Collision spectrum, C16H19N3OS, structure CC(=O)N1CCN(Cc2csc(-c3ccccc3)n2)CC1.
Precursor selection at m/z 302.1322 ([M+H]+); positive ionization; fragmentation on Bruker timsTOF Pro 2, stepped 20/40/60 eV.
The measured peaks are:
70.9956 5
104.0500 13
174.0379 100
260.1220 10
302.1326 39
